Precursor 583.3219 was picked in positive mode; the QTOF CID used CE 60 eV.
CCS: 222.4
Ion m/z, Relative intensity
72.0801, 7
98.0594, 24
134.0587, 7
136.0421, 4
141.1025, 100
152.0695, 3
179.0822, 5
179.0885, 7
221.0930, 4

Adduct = [2M+H]+
Formula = C15H21N3O3
Groups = amide; urea; benzene ring; pyrrolidine
Smiles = CC(=O)Nc1cccc(OCCNC(=O)N2CCCC2)c1
Name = N-[2-(3-acetamidophenoxy)ethyl]pyrrolidine-1-carboxamide
